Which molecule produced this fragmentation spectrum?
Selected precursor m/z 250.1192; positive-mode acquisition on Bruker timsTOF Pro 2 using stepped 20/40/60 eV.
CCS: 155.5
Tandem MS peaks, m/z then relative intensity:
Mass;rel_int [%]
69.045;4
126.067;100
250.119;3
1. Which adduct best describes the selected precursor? [M+H]+
2. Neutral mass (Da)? 249.1113
3. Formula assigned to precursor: C12H16N3O3+
4. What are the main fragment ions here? 126.067 C5H8N3O+
5. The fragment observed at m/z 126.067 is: C5H8N3O+
6. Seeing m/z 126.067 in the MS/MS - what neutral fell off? C7H8O2
7. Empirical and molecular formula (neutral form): C12H15N3O3
8. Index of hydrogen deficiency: 7
9. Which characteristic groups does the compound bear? methoxy; benzene ring
10. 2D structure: COc1cccc(OCCn2ncn(C)c2=O)c1
